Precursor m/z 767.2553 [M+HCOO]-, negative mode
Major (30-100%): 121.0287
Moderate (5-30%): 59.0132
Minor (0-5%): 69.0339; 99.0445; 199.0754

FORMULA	C38H42O14
FRAGMENTS	59.0132 C2H3O2-
GROUPS	ester, ketone, alcohol, benzene ring, epoxide
NAME	Kansuinine B
SMILES	C=C1C(OC(=O)c2ccccc2)C(O)C(=O)C(C)(C)C2OC2C(C)C(=O)C2(OC(C)=O)C(C1OC(=O)c1ccccc1)C(OC(C)=O)C(C)(O)C2O
REPORTED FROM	Euphorbia kansui
INSTRUMENT	Orbitrap ID-X
COLLISION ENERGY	NCE 60%
